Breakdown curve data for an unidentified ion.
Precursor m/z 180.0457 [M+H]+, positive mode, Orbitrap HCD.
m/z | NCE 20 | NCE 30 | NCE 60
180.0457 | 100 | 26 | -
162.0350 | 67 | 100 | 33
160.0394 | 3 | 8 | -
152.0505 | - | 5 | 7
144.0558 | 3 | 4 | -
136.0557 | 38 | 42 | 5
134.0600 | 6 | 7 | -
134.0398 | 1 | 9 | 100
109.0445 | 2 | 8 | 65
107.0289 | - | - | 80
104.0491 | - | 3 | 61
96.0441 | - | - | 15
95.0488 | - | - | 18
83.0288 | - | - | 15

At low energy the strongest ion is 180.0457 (C9H7FNO2+), but at high energy 134.0398 (C8H5FN+) outgrows it.
FRAGMENTS: 162.0350 C9H5FNO+, 136.0557 C8H7FN+, 134.0398 C8H5FN+, 109.0445 C7H6F+
FORMULA: C9H6FNO2
SMILES: O=C(O)c1c[nH]c2cccc(F)c12
NAME: 4-FLUORO-1H-INDOLE-3-CARBOXYLIC ACID
